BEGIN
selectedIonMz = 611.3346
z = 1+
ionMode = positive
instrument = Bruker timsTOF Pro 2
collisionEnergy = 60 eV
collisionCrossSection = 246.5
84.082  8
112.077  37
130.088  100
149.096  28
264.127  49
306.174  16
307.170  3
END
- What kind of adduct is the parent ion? [2M+H]+
- Deduce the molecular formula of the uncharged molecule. C17H23NO4
- Molecular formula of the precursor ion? C34H47N2O8+
- SMILES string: CC(C)Oc1cccc(CC(=O)N2CCC(C(=O)O)CC2)c1
- Common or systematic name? 1-{2-[3-(propan-2-yloxy)phenyl]acetyl}piperidine-4-carboxylic acid
